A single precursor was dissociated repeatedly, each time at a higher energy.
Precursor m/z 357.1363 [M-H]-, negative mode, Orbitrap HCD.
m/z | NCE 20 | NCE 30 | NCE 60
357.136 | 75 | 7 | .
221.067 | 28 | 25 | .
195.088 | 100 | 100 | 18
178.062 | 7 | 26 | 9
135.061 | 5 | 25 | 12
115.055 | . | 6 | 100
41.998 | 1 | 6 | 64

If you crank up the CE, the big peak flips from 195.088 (C8H11N4O2-) to 115.055 (C9H7-).
What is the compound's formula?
C18H19FN4O3
Molecule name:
N-[(3S)-1-(2,6-dioxo-1,2,3,6-tetrahydropyrimidin-4-yl)pyrrolidin-3-yl]-4-(2-fluorophenyl)but-3-enamide
Annotation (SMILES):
O=C(CC=Cc1ccccc1F)NC1CCN(c2cc(=O)[nH]c(=O)[nH]2)C1
